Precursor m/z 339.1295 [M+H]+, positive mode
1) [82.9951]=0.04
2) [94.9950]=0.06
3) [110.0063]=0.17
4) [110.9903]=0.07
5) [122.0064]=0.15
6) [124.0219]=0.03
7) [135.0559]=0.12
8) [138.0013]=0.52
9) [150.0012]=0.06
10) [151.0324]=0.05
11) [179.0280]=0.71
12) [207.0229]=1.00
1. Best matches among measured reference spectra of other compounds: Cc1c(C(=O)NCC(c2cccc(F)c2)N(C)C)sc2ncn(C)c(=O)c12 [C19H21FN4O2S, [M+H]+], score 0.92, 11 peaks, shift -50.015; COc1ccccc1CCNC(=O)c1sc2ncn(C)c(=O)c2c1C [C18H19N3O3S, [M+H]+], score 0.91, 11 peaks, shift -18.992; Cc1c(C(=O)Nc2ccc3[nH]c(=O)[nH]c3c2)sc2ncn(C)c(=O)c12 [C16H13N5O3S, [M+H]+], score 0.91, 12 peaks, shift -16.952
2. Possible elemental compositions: C13H22O10 (+2.7 ppm), C15H19FN4O2S (+2.8 ppm), C14H21ClF2N2O3 (+4.0 ppm), C19H24Cl2O (+5.3 ppm), C14H24Cl2F4 (+9.2 ppm); 70 CHNOPSFCl formulas within 10 ppm
3. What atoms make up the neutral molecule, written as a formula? C15H19FN4O2S
4. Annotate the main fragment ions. 207.0229 C9H7N2O2S+, 151.0324 C7H7N2S+, 150.0012 C7H4NOS+
5. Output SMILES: c12ncn(C)c(=O)c1c(C)c(C(=O)N1CCNCC(C)(F)C1)s2
6. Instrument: Bruker timsTOF Pro 2
7. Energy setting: 60 eV
8. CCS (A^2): 203.6
